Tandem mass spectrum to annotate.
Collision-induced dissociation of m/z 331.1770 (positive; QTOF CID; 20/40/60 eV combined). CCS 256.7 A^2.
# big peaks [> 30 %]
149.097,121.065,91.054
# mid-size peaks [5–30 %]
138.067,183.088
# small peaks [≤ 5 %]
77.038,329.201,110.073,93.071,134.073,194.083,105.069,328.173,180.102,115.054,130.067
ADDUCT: [M+H]+
FORMULA: C17H22N4O3
SMILES: COc1ccccc1C(C)(C)NC(=O)C(=O)Nc1cc(C)n(C)n1
